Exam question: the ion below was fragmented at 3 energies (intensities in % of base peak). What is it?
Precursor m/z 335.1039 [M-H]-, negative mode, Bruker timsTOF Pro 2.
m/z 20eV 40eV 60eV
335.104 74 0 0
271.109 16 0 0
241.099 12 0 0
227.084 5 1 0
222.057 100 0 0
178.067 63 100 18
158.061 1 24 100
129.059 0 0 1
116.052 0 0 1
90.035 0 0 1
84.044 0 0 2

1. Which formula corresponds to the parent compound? C16H17FN2O5
2. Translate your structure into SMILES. O=C(O)C1COCCN1C(=O)c1cc(N2CCCC2=O)ccc1F
